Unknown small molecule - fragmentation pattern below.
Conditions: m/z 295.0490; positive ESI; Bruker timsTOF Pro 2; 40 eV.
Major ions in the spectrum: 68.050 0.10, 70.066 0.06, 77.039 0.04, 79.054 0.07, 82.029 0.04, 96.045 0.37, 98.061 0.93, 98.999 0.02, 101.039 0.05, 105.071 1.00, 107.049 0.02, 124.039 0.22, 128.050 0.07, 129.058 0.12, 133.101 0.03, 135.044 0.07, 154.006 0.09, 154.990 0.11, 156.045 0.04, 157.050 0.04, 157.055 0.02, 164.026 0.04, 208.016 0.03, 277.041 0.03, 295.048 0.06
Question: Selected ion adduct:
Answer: [M+H]+
Question: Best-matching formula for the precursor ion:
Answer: C13H12ClN2O4+
Question: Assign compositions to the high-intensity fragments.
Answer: 154.990 C7H4ClO2+; 124.039 C6H6NO2+; 98.061 C5H8NO+; 96.045 C5H6NO+; 68.050 C4H6N+
Question: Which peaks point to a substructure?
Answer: 77.039 = phenyl
Question: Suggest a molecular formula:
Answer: C13H11ClN2O4
Question: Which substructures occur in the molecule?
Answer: carboxylic acid, amide, benzene ring, aryl chloride
Question: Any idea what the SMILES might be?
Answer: c1cc(C(=O)O)c(Cl)cc1NC(=O)c1oc(C)nc1C
